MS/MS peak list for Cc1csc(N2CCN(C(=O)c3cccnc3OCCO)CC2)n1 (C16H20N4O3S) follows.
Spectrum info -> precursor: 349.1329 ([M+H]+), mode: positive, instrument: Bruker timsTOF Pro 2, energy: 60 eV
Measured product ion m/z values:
<5%:
66.0338
5-30%:
166.0507
>30%:
94.0289	122.0241
Ion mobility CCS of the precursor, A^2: 173.9
